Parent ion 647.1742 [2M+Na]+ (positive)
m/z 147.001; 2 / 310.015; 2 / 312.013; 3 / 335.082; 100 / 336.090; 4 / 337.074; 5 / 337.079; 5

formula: C17H16N2O2S
smiles: COc1ccccc1Oc1ncnc2sc3c(c12)CCCC3
name: 3-(2-methoxyphenoxy)-8-thia-4,6-diazatricyclo[7.4.0.0,2,7]trideca-1(9),2,4,6-tetraene
instrument: Bruker timsTOF Pro 2
collision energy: 20 eV
ccs: 248.4
